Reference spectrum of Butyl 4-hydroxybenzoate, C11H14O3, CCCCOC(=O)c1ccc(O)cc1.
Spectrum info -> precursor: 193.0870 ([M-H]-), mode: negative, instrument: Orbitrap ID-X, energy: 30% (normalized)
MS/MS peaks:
# Intense [over 30%]
136.0162 193.0863 137.0239 93.0341 92.0264
# Moderate [5 to 30%]
108.0212 95.0133
